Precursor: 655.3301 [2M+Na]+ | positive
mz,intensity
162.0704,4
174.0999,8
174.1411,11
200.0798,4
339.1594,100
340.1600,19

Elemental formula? C17H21FN4O. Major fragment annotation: 339.1594 C17H21FN4NaO+; 200.0798 C9H11N3NaO+; 174.0999 C8H13N3Na+. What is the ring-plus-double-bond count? 9. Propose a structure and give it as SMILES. CC(NC(=O)NCc1cccnc1N(C)C)c1ccc(F)cc1. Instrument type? Bruker timsTOF Pro 2. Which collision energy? stepped 20/40/60 eV. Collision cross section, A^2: 247.0.
